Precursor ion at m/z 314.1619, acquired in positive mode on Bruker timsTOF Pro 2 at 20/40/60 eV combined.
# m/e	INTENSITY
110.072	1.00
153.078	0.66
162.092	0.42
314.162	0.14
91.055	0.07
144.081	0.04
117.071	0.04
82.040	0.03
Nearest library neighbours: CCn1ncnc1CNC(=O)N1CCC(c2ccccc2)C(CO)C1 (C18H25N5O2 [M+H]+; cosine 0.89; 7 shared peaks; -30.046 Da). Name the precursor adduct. [M+H-CH3OH]+. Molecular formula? C17H23N5O3. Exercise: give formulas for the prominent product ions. 162.092 C10H12NO+, 153.078 C6H9N4O+, 144.081 C10H10N+, 110.072 C5H8N3+, 91.055 C7H7+. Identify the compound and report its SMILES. COc1cc(OC)cc(N2CCC(N(C)Cc3cn(C)nn3)C2=O)c1.
